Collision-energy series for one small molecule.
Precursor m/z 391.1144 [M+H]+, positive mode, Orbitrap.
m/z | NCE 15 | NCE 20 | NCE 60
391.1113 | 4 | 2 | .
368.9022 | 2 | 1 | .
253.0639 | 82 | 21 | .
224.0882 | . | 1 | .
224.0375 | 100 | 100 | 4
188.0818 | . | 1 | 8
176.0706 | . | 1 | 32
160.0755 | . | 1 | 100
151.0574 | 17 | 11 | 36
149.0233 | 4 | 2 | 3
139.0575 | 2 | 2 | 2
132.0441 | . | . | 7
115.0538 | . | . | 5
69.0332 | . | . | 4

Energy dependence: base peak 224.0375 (C10H10NO3S+) at low CE -> 160.0755 (C10H10NO+) at high CE.
FRAGMENTS	253.0639 C11H13N2O3S+; 224.0375 C10H10NO3S+; 160.0755 C10H10NO+; 151.0574 C9H11S+
FORMULA	C19H22N2O3S2
SMILES	O=C1CCCN1c1ccc(S(=O)(=O)NCc2csc3c2CCCC3)cc1
